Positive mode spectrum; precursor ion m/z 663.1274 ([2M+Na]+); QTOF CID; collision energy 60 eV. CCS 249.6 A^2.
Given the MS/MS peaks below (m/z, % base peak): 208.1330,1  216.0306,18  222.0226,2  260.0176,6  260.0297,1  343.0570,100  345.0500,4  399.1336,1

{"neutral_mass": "320.0676", "formula": "C14H13ClN4O3"}
